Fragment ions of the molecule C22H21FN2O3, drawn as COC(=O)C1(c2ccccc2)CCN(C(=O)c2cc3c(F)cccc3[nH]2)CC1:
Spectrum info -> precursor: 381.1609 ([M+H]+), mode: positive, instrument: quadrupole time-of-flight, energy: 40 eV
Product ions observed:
mz,intensity,formula
91.055,3,C7H7+
107.030,4,
114.056,7,
128.063,4,C10H8+
131.086,7,
134.041,11,C8H5FN+
143.086,11,
148.056,8,
160.113,82,
162.036,100,C9H5FNO+
186.092,3,C12H12NO+
188.107,5,C12H14NO+
191.062,3,C10H8FN2O+
218.119,3,
220.134,55,C13H18NO2+
